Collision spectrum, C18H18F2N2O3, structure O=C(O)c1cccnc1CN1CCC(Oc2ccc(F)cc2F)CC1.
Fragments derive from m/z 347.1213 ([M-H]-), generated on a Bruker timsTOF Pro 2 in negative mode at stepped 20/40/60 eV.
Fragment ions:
| m/z | rel. int. | ion |
|---|---|---|
| 129.016 | 100 | C6H3F2O- |
| 347.122 | 23 | C18H17F2N2O3- |
| 89.003 | 9 | C6HO- |
| 109.010 | 7 | C6H2FO- |
| 217.099 | 3 |  |
CCS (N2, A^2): 182.7
